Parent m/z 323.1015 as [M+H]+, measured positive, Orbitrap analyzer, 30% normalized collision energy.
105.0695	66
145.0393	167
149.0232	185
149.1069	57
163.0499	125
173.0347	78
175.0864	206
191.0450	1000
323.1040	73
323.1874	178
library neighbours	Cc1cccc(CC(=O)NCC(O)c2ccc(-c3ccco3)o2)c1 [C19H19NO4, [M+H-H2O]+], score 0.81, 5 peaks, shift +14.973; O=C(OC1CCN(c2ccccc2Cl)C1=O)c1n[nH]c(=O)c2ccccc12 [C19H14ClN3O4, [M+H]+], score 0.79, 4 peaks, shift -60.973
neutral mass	322.0954
formula	C18H14N2O4
precursor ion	C18H15N2O4+
fragments	191.0450 C9H7N2O3+, 173.0347 C9H5N2O2+, 163.0499 C8H7N2O2+, 145.0393 C8H5N2O+, 105.0695 C8H9+
